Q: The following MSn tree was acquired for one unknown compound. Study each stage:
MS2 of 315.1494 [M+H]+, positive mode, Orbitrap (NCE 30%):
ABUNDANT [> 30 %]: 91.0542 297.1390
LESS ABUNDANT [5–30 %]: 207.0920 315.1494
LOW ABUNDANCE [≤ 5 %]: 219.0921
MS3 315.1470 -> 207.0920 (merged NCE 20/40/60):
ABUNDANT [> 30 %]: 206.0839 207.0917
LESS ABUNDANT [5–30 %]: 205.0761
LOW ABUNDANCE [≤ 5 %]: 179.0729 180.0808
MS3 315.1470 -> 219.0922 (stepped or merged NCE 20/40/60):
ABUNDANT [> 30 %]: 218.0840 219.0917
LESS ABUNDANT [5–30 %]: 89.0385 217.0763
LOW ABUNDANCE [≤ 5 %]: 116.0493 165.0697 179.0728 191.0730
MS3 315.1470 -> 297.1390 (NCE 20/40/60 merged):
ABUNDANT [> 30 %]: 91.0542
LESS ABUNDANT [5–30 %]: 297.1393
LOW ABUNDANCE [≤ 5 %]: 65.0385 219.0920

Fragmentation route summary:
C21H19N2O+ -(C7H8O)-> C14H11N2+
C21H19N2O+ -(C6H8O)-> C15H11N2+
C21H19N2O+ -(H2O)-> C21H17N2+
Formula: C21H18N2O
Smiles: c1cccc2nc(C(O)c3ccccc3)n(Cc3ccccc3)c12
